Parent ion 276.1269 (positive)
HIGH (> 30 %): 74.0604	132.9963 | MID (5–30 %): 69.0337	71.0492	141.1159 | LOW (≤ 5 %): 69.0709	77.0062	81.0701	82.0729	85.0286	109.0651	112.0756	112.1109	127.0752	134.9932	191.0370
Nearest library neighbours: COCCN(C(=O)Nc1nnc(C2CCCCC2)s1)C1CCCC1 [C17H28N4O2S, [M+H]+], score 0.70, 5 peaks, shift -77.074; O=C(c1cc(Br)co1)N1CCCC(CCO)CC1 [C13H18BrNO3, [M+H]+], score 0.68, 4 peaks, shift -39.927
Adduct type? [M+H]+
What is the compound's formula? C12H21NO4S
Annotation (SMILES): CC(C(=O)NC1CCCC1)S(=O)(=O)C1CCOC1
Instrument: Bruker timsTOF Pro 2
Energy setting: 40 eV
Collision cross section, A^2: 159.1
